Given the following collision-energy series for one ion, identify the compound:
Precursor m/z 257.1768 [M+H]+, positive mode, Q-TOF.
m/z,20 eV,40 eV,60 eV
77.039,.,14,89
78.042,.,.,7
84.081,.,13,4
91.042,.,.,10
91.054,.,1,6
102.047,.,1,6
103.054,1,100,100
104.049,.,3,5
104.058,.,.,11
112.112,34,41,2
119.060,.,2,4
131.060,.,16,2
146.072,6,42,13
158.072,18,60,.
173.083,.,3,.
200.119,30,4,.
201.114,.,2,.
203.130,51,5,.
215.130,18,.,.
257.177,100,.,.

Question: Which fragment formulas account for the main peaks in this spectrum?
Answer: 215.130 C12H15N4+, 203.130 C11H15N4+, 200.119 C12H14N3+, 158.072 C9H8N3+, 146.072 C8H8N3+, 112.112 C7H14N+, 84.081 C5H10N+, 77.039 C6H5+
Question: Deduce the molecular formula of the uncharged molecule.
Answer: C15H20N4
Question: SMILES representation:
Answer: CCN(Cc1ncn(-c2ccccc2)n1)CC1CC1
Question: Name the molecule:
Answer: (cyclopropylmethyl)(ethyl)[(1-phenyl-1H-1,2,4-triazol-3-yl)methyl]amine
